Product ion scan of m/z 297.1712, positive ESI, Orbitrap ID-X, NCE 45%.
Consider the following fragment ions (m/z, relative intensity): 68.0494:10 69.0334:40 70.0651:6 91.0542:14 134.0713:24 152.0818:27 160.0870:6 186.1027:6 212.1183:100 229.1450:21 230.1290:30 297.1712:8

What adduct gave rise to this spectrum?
[M+H]+
Empirical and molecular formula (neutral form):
C17H20N4O
Candidate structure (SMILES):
O=C(NC1CCc2nnc(Cc3ccccc3)n2C1)C1CC1
